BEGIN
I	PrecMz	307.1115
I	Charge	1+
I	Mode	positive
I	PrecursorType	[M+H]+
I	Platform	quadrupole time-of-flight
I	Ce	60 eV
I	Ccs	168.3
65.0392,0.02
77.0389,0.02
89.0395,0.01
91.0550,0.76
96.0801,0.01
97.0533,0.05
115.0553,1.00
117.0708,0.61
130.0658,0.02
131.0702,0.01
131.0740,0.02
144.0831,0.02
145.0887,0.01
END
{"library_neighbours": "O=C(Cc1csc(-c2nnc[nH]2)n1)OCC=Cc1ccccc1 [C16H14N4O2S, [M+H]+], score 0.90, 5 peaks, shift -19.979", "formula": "C15H18N2O3S", "precursor_ion": "C15H19N2O3S+", "fragments": "117.0708 C9H9+, 115.0553 C9H7+, 97.0533 C5H7NO+, 91.0550 C7H7+", "diagnostic_ions": "91.0550 = benzyl/tropylium, 77.0389 = phenyl", "groups": "sulfonamide, benzene ring", "smiles": "Cc1noc(C)c1S(=O)(=O)N(C)C1Cc2ccccc2C1"}
